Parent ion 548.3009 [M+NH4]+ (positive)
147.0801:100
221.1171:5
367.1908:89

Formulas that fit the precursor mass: C33H38O6 (+0.4 ppm), C18H39F5N6O4S (-0.5 ppm), C24H47ClO8S (-1.8 ppm), C22H31F5N10 (+3.3 ppm), C26H43O9P (+4.9 ppm); 136 CHNOPSFCl formulas within 5 ppm
Molecular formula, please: C33H38O6
Fragment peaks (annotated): 367.1908 C23H27O4+; 221.1171 C13H17O3+; 147.0801 C10H11O+
Which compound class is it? Glycerolipids / Triradylcglycerols
Structure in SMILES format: O=C(CCCc1ccccc1)OCC(COC(=O)CCCc1ccccc1)OC(=O)CCCc1ccccc1
Known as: Glycerol phenylbutyrate
Instrument: Orbitrap ID-X
Energy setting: NCE 20%
